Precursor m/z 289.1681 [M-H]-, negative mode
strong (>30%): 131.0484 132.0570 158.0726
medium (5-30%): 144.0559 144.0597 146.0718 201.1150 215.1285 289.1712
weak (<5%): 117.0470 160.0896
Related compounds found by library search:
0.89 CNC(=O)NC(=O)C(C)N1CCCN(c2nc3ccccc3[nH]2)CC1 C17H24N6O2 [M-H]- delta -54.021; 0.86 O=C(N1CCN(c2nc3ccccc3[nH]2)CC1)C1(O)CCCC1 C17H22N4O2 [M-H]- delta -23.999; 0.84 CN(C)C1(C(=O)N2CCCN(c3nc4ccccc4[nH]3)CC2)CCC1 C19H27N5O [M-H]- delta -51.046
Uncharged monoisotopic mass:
290.1743
Neutral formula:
C15H22N4O2
Main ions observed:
201.1150 C11H13N4-; 160.0896 C9H10N3-; 158.0726 C9H8N3-; 132.0570 C7H6N3-
Anyone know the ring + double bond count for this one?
7
Any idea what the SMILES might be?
C(O)(COC)CN1CCN(c2nc3ccccc3[nH]2)CC1
Instrument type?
Bruker timsTOF Pro 2
Energy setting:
40 eV
CCS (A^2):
177.3
